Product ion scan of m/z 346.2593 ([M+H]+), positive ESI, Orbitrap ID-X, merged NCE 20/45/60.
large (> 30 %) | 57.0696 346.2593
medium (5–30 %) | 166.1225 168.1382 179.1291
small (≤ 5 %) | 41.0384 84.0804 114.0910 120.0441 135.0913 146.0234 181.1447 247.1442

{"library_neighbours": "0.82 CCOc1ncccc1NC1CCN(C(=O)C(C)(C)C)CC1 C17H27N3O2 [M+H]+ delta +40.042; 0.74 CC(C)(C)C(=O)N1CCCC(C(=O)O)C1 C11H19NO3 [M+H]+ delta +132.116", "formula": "C19H31N5O", "fragments": "179.1291 C9H15N4+, 168.1382 C10H18NO+, 166.1225 C10H16NO+, 84.0804 C5H10N+, 57.0696 C4H9+", "groups": "amide, piperidine, pyrimidine", "smiles": "CN(C)c1cc(N(C2CC2)C2CCN(C(=O)C(C)(C)C)CC2)ncn1"}
